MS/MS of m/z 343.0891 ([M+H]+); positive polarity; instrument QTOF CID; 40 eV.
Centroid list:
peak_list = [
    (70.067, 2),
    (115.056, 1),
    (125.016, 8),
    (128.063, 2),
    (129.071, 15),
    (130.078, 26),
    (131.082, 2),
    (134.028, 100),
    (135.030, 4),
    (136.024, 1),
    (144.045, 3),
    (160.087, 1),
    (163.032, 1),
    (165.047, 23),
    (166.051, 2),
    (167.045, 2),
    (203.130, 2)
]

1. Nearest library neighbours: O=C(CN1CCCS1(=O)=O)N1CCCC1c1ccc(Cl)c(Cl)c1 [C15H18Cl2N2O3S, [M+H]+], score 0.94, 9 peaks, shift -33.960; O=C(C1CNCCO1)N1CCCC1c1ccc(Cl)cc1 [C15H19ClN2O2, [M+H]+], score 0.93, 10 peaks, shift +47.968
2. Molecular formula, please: C15H19ClN2O3S
3. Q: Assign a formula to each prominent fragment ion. 165.047 C10H10Cl+, 134.028 C4H8NO2S+, 130.078 C10H10+
4. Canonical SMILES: O=C(CN1CCCS1(=O)=O)N1CCCC1c1ccc(Cl)cc1
